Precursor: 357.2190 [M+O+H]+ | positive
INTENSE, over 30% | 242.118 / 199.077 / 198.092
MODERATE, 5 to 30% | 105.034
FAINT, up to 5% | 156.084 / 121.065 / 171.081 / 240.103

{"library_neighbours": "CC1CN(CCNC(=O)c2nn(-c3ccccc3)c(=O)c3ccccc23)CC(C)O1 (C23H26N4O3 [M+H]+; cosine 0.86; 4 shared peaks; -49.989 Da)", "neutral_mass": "340.2151", "formula": "C21H28N2O2", "rdbe": "9", "groups": "amide; tertiary amine; benzene ring; piperidine; furan", "smiles": "C(CN1CCCCC1C)NC(=O)c1c(-c2ccccc2)oc(C)c1C", "name": "4,5-dimethyl-N-[2-(2-methylpiperidin-1-yl)ethyl]-2-phenylfuran-3-carboxamide", "instrument": "Bruker timsTOF Pro 2", "collision_energy": "40 eV", "ccs": "190.7"}
